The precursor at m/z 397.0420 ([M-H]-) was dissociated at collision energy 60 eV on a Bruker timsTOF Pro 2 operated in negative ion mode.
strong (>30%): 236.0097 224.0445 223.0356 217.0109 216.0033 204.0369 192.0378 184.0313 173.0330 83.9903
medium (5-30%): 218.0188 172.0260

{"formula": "C13H14F4N4O2S2", "rdbe": "7", "smiles": "O=S(=O)(NCCCF)c1cnc(NCc2nccs2)c(C(F)(F)F)c1", "name": "N-(3-fluoropropyl)-6-{[(1,3-thiazol-2-yl)methyl]amino}-5-(trifluoromethyl)pyridine-3-sulfonamide"}
